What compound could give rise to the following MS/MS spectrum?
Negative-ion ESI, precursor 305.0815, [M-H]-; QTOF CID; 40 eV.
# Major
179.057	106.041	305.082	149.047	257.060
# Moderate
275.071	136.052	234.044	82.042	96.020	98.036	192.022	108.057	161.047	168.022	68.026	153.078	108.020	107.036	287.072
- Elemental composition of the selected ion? C14H14ClN4O2-
- Proposed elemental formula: C14H15ClN4O2
- Sum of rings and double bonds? 9
- Which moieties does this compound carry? amide, benzene ring, aryl chloride
- Top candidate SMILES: Cc1ccc(Cl)cc1C(=O)NC1CCOC1c1ncn[nH]1
